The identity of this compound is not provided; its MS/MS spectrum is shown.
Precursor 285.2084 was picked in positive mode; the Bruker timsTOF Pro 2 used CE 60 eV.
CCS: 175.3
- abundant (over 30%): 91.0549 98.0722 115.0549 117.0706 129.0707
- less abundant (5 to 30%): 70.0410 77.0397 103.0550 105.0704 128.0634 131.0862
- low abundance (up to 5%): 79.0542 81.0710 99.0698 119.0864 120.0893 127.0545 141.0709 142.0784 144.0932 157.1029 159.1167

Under [M+H]+, neutral M equals 285.2084 - 1.0073 = 284.2011 Da.
10 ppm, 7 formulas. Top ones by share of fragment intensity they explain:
C14H25FN4O -0.4 ppm, 37%
C17H24N4 +3.6 ppm, 91%
C7H22F2N10 +5.0 ppm, 36%
C14H28N4S -8.2 ppm, 35%
Fragment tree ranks C17H24N4 first (+3.6 ppm, RDBE 8).
Going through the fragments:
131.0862 C10H11+, loss of C7H14N4
129.0707 C10H9+, loss of C7H16N4
128.0634 C10H8+, loss of C7H17N4
117.0706 C9H9+, loss of C8H16N4
115.0549 C9H7+, loss of C8H18N4
105.0704 C8H9+, loss of C9H16N4
98.0722 C4H8N3+, loss of C13H17N
91.0549 C7H7+, loss of C10H18N4; benzyl/tropylium
70.0410 C2H4N3+, loss of C15H21N
Fragment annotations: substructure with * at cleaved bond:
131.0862 *C(c1ccccc1)C(*)(C)C
129.0707 *C(c1ccccc1)C(*)(C)C
105.0704 *CC(*)c1ccccc1
98.0722 *c1nncn1CC
Identity: N-[(4-ethyl-4H-1,2,4-triazol-3-yl)methyl]-2,2-dimethyl-3-phenylcyclobutan-1-amine, C17H24N4, structure CCn1cnnc1CNC1CC(c2ccccc2)C1(C)C.
